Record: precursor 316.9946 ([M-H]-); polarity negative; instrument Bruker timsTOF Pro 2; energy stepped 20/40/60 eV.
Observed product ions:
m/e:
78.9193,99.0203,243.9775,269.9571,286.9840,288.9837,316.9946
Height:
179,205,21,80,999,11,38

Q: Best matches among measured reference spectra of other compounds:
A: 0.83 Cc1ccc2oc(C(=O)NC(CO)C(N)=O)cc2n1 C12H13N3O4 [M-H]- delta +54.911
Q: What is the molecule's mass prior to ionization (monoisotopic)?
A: 318.0015
Q: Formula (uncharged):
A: C11H12BrFN2O3
Q: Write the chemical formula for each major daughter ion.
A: 286.9840 C10H9BrFN2O2-; 269.9571 C10H6BrFNO2-; 99.0203 C3H3N2O2-; 78.9193 Br-
Q: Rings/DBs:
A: 6
Q: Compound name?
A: (2S)-2-[(3-bromo-5-fluoro-2-methylphenyl)formamido]-3-hydroxypropanamide
Q: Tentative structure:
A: Cc1c(Br)cc(F)cc1C(=O)NC(CO)C(N)=O
